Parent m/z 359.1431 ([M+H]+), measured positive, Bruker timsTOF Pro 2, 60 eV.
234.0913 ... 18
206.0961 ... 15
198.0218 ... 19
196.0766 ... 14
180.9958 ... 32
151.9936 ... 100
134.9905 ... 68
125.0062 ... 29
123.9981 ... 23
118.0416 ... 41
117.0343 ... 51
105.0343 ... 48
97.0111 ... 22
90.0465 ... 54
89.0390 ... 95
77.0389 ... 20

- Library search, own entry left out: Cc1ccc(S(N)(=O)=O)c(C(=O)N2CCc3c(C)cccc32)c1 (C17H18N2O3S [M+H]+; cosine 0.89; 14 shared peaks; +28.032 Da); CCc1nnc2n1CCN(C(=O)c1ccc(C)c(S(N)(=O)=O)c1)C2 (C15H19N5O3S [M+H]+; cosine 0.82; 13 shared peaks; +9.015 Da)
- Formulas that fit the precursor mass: C19H22N2O3S (+2.0 ppm), C12H25ClFN4O3P (+6.0 ppm), C15H24ClN4O2P (+9.2 ppm), C9H17F3N8O4 (+9.3 ppm); 91 CHNOPSFCl formulas within 10 ppm
- What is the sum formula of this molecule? C19H22N2O3S
- Major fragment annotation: 180.9958 C8H5O3S+, 151.9936 C7H4O2S+, 134.9905 C7H3OS+, 118.0416 C8H6O+, 117.0343 C8H5O+, 105.0343 C7H5O+, 90.0465 C7H6+, 89.0390 C7H5+
- Product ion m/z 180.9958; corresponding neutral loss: C11H18N2
- Propose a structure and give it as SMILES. CC(C)C1CN(C(=O)c2cc(C)ccc2S(N)(=O)=O)c2ccccc21
